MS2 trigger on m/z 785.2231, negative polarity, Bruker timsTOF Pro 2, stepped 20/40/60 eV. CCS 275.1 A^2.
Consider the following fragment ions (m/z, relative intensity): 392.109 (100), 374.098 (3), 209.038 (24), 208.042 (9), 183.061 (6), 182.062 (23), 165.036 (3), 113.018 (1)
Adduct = [2M-H]-
Formula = C18H20FN3O4S
Groups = carboxylic acid, amide, benzene ring, thiazole, aryl fluoride
Smiles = CC(C)C(=O)Nc1nc(CC(=O)NC(Cc2ccc(F)cc2)C(=O)O)cs1
